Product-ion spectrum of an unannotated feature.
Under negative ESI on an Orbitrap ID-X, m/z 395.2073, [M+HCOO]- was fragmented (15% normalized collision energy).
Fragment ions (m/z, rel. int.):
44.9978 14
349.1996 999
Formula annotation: C20H30O5. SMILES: OCC1(C)CCCC2(C)C3CC4(O)OC(=O)C=C4C(C)C3C(O)CC12.
